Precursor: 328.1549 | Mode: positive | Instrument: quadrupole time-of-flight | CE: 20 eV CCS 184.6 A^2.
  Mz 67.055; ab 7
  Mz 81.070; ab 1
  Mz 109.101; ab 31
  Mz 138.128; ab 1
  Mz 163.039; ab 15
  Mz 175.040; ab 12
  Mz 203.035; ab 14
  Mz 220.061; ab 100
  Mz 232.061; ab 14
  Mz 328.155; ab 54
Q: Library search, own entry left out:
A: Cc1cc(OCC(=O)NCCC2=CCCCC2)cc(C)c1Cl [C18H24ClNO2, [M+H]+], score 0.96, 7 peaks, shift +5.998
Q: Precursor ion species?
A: [M+H-H2O]+
Q: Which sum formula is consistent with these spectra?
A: C19H23NO5
Q: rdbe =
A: 9
Q: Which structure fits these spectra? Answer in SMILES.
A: O=C(COc1ccc2ccc(=O)oc2c1)NCCCC1CCCC1O
Q: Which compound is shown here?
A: N-[3-(2-hydroxycyclopentyl)propyl]-2-[(2-oxo-2H-chromen-7-yl)oxy]acetamide
